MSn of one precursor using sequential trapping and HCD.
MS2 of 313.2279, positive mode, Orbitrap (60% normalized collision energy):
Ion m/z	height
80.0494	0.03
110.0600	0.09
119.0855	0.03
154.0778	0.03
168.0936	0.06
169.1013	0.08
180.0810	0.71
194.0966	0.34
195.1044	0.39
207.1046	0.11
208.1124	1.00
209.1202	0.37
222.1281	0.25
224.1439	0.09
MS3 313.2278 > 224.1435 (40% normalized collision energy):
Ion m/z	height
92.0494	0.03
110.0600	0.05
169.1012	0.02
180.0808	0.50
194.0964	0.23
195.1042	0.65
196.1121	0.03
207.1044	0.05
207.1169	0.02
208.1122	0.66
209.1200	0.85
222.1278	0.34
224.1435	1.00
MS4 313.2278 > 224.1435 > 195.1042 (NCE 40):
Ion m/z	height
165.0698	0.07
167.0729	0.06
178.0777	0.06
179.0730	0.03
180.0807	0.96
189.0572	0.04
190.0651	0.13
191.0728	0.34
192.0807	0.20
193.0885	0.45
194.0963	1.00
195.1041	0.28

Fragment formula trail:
C20H29N2O+ -(C4H11NO)-> C16H18N+ -(C2H5)-> C14H13N+
Adduct: [M+H]+
Formula: C20H28N2O
Smiles: CCc1cccc(CC)c1C(OCCN(C)C)c1ccncc1
